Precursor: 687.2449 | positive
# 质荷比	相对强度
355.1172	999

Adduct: [2M+Na]+
Formula: C19H16N4O2
Fragments: 355.1172 C19H16N4NaO2+
Instrument: Bruker timsTOF Pro 2
Collision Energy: stepped 20/40/60 eV
Ccs: 248.9
